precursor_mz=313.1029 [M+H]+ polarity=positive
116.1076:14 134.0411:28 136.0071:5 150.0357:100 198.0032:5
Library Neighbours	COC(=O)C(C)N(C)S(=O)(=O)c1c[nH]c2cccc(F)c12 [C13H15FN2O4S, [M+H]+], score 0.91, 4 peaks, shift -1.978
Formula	C14H17FN2O3S
Fragments	198.0032 C8H5FNO2S+, 134.0411 C8H5FN+, 116.1076 C6H14NO+
Groups	sulfonamide; benzene ring; indole; aryl fluoride
Smiles	CC1COCCN(S(=O)(=O)c2c[nH]c3cccc(F)c23)C1
Instrument	Bruker timsTOF Pro 2
Collision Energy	40 eV
